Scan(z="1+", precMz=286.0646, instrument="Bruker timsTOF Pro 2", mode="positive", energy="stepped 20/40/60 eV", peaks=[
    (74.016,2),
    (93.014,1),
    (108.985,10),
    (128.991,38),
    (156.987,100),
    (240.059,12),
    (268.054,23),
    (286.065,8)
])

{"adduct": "[M+H]+", "formula": "C13H13ClFNO3", "smiles": "O=C(O)C1CCCN(C(=O)c2cccc(F)c2Cl)C1"}
